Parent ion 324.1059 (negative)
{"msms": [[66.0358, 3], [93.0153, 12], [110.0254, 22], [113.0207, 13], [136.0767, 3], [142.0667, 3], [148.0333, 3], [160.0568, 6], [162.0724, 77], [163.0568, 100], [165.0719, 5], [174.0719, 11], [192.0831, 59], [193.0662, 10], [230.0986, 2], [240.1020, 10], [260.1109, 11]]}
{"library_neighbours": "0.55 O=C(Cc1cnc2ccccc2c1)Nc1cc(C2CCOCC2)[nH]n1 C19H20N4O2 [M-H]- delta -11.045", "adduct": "[M-H]-", "formula": "C16H17F2NO4", "fragments": "192.0831 C11H11FNO-, 163.0568 C10H8FO-, 162.0724 C10H9FN-", "smiles": "O=C(O)C1CC1C(=O)NC1(c2ccc(F)cc2F)CCOCC1", "name": "2-{[4-(2,4-difluorophenyl)oxan-4-yl]carbamoyl}cyclopropane-1-carboxylic acid", "instrument": "Bruker timsTOF Pro 2", "collision_energy": "40 eV", "ccs": "170.1"}
